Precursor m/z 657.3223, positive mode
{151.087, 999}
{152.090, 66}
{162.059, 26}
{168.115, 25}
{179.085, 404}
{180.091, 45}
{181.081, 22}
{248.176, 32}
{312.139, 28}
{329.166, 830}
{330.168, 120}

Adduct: [2M+H]+
Elemental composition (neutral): C14H24N4O3S
Putative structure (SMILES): CC(C)Cc1cc(C(=O)N2CCCC(CS(N)(=O)=O)C2)[nH]n1
Which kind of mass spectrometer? Bruker timsTOF Pro 2
CE: 60 eV
Collision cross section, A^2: 252.5
